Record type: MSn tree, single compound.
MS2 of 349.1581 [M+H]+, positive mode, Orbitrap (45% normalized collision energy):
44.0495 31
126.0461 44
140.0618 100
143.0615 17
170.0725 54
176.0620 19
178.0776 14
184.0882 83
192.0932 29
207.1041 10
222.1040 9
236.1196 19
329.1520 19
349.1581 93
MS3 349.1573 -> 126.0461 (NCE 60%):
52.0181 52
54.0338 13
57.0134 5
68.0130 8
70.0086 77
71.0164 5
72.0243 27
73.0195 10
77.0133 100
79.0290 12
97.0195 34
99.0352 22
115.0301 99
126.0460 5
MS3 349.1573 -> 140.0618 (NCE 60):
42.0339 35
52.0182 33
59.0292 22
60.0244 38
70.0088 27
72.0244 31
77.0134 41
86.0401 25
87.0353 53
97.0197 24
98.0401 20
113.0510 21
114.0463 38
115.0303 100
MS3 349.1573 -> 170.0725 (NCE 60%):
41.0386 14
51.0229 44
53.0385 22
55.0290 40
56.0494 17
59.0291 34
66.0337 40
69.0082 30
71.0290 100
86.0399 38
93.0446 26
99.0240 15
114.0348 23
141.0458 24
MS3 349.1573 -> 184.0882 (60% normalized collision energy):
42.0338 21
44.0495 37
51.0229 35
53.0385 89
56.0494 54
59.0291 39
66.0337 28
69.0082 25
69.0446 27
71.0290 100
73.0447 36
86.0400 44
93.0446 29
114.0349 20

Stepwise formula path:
C16H19F2N6O+ -(C11H14FN3O)-> C5H5FN3+
C16H19F2N6O+ -(C10H12FN3O)-> C6H7FN3+
C16H19F2N6O+ -(C9H10FN3)-> C7H9FN3O+
C16H19F2N6O+ -(C8H8FN3)-> C8H11FN3O+
1. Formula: C16H18F2N6O
2. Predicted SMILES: CCc1nc(N2CC3CN(c4ncc(F)cn4)CC3C2)[nH]c(=O)c1F
